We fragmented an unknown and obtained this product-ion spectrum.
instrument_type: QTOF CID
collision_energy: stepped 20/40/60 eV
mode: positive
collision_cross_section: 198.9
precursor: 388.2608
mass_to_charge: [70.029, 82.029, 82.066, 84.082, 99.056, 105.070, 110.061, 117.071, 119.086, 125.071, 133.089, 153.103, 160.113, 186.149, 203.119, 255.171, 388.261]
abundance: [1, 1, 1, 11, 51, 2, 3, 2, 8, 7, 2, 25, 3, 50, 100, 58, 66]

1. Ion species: [M+H]+
2. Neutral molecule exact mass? 387.2522
3. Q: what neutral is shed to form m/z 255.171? C9H11N
4. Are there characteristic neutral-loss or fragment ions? 84.082 = tetrahydropyridinium (piperidine type)
5. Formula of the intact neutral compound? C22H33N3O3
6. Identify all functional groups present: tertiary amine, urea, benzene ring, piperidine
7. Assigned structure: O=C(NCCN1CCc2ccccc2C1)N1CCC(OCC2CCCO2)CC1
8. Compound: 4-[(oxolan-2-yl)methoxy]-N-[2-(1,2,3,4-tetrahydroisoquinolin-2-yl)ethyl]piperidine-1-carboxamide
